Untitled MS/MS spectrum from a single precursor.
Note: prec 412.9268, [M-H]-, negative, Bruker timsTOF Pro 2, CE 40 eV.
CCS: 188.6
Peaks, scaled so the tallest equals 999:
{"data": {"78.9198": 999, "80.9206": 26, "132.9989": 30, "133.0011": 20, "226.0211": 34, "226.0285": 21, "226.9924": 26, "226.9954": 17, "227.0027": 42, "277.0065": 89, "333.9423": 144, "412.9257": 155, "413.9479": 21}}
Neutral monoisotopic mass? 413.9344. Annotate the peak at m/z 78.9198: Br-. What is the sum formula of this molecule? C14H11BrN2O4S2. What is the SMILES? Cc1cc(Br)oc1C(=O)Nc1nc2ccc(S(C)(=O)=O)cc2s1.
